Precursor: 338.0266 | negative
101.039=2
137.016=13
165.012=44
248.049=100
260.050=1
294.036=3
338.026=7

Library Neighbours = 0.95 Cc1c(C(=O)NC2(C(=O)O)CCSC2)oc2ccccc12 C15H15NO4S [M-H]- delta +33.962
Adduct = [M-H]-
Neutral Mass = 339.0332
Formula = C15H14ClNO4S
Fragments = 248.049 C13H11ClNO2-, 165.012 C9H6ClO-, 137.016 C8H6Cl-
Smiles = Cc1c(C(=O)NC2(C(=O)O)CCSC2)oc2ccc(Cl)cc12
Instrument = Bruker timsTOF Pro 2
Collision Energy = 20/40/60 eV combined
Ccs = 182.5
